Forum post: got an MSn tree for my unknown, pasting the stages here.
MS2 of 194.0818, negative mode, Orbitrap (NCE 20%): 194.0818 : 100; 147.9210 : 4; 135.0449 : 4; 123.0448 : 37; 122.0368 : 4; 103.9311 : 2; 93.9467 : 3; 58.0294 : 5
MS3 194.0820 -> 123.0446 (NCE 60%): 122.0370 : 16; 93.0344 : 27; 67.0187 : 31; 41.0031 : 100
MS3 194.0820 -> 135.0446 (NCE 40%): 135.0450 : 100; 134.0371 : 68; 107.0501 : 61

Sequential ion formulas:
C10H12NO3- -(C3H5NO)-> C7H7O2-
C10H12NO3- -(C2H5NO)-> C8H7O2-
1. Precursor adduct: [M-H]-
2. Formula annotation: C10H13NO3
3. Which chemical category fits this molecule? Benzenediols
4. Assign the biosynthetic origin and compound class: Alkaloids; Tyrosine alkaloids; Phenylethylamines
5. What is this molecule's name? N-Acetyldopamine
6. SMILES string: CC(=O)NCCc1ccc(O)c(O)c1
7. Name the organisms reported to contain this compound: Apis mellifera
